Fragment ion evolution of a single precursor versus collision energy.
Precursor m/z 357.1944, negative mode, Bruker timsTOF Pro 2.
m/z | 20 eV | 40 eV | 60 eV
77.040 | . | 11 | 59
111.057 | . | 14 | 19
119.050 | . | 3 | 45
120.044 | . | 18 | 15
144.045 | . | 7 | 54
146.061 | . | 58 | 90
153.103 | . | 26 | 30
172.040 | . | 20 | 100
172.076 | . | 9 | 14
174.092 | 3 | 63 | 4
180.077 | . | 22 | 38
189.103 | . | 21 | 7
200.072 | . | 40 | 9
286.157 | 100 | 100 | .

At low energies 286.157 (C16H20N3O2-) dominates the spectrum; 172.040 (C10H6NO2-) does so at high energies.
- In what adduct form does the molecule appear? [M-H]-
- So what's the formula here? C19H26N4O3
- Write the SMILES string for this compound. CCNC(=O)N1CCC(NC(=O)C2CCCN2C(=O)c2ccccc2)C1
